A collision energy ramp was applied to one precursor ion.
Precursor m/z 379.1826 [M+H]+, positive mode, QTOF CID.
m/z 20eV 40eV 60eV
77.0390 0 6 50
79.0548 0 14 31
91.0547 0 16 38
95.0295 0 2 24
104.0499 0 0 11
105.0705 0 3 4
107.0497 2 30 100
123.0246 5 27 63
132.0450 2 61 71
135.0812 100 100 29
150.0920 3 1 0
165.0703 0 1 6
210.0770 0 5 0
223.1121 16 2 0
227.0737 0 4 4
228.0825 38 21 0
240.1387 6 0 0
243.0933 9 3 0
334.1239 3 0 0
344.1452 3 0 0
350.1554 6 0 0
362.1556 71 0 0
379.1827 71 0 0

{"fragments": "362.1556 C23H21FNO2+, 228.0825 C14H11FNO+, 223.1121 C16H15O+, 123.0246 C7H4FO+, 107.0497 C7H7O+, 104.0499 C7H6N+, 95.0295 C6H4F+, 91.0547 C7H7+", "formula": "C23H23FN2O2", "smiles": "CCOc1cccc(CNCc2cccc(NC(=O)c3ccc(F)cc3)c2)c1", "name": "N-[3-({[(3-ethoxyphenyl)methyl]amino}methyl)phenyl]-4-fluorobenzamide"}
